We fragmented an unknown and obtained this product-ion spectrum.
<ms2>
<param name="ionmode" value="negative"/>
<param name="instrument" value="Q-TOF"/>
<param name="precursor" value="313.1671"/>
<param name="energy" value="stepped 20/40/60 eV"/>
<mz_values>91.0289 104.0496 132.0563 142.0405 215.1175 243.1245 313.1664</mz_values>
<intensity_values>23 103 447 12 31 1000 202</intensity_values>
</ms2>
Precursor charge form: [M-H]-. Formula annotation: C17H22N4O2. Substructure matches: amide; benzene ring; piperidine; pyrazole. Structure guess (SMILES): CCCC(=O)N1CCCCC1C(=O)Nc1ccc2c[nH]nc2c1. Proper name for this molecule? 1-butanoyl-N-(2H-indazol-6-yl)piperidine-2-carboxamide.
